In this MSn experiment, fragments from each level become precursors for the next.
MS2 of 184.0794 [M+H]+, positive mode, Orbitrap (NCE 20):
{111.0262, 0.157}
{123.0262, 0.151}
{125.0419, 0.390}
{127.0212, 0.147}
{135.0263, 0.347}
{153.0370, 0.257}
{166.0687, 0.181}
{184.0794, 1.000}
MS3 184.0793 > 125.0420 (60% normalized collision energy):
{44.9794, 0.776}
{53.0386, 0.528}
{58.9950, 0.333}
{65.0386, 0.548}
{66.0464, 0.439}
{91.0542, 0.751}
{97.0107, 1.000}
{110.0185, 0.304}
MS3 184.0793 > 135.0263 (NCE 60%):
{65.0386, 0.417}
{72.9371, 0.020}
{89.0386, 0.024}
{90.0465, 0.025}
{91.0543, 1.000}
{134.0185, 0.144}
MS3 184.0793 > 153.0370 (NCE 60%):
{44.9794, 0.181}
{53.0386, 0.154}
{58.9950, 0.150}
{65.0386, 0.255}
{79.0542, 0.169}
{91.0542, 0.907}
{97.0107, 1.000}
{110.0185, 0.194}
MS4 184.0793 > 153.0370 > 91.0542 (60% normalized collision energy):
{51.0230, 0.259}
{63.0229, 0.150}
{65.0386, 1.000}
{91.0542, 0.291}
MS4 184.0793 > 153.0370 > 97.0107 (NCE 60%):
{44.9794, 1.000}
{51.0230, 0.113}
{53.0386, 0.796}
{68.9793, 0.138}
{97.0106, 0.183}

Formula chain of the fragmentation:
C9H14NOS+ -(C2H5NO)-> C7H9S+
C9H14NOS+ -(CH7NO)-> C8H7S+
C9H14NOS+ -(CH5N)-> C8H9OS+ -(CH2OS)-> C7H7+
C9H14NOS+ -(CH5N)-> C8H9OS+ -(C3H4O)-> C5H5S+
1. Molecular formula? C9H13NOS
2. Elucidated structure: CNCC1OCCc2ccsc21
3. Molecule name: Ulotaront
